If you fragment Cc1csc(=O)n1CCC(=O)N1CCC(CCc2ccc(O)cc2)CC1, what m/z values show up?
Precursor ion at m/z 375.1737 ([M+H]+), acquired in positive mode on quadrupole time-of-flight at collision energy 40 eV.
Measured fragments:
mz,rel. int.,ion
260.165,765,C16H22NO2+
206.155,344,C13H20NO+
172.023,67,
170.028,999,C7H8NO2S+
128.017,251,C5H6NOS+
116.017,753,C4H6NOS+
107.049,62,C7H7O+
100.022,72,C4H6NS+
